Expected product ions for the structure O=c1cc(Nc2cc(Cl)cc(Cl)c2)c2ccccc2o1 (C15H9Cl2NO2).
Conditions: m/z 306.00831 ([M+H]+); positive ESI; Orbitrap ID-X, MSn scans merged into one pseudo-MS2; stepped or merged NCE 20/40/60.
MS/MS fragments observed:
# Large, 30-100%
91.05412	306.00840
# Medium, 5-30%
65.03849	72.98390	74.01504	108.98395	132.96067	159.97166	163.05431	178.06531	183.97169	187.96664	190.06527	243.04499	278.01463
